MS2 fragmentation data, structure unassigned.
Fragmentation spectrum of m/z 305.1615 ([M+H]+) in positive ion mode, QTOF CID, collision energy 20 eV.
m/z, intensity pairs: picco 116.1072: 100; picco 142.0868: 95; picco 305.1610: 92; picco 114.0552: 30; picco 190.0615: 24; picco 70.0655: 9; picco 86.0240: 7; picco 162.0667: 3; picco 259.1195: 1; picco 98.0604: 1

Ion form [M+H]+; neutral M computed as 305.1615 - 1.0073 = 304.1542.
Q: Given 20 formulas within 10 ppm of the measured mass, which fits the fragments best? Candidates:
C15H20N4O3 +2.2 ppm, 100%
C13H25N2O4P -3.2 ppm, 100%
C14H25ClN2O3 -3.8 ppm, 100%
C10H21ClN8O +5.1 ppm, 99%
Tie-break: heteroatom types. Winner C15H20N4O3 (+2.2 ppm, RDBE 8); runner-up C13H25N2O4P needs more element kinds.
Annotated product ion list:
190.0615 C9H8N3O2+, loss of C6H13NO
142.0868 C7H12NO2+, loss of C8H9N3O
116.1072 C6H14NO+, loss of C9H7N3O2
114.0552 C5H8NO2+, loss of C10H13N3O
70.0655 C4H8N+, loss of C11H13N3O3; pyrrolinium (proline/pyrrolidine immonium)
Cleaved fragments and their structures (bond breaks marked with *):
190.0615 *C(=O)Nc1cn(C)nc1-c1ccco1
142.0868 *C(=O)N1CCC(OCC)C1
116.1072 *N1CCC(OCC)C1
114.0552 *OC1CCN(C(*)=O)C1
The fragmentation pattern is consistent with CCOC1CCN(C(=O)Nc2cn(C)nc2-c2ccco2)C1, formula C15H20N4O3.
